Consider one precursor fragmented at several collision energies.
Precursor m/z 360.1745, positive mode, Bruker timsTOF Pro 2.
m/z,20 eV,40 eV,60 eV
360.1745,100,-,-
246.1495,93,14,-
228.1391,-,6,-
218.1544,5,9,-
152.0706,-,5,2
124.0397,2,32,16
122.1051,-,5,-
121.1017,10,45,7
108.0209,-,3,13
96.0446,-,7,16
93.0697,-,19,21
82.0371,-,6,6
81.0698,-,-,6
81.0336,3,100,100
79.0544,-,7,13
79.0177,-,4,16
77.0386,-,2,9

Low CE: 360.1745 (C19H26N3O2S+) most intense. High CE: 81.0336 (C5H5O+) most intense.
1. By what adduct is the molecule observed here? [M+H]+
2. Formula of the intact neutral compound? C19H25N3O2S
3. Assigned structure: CC(NC(=O)c1ccc(CSc2nccn2C)o1)C1CC2CCC1C2
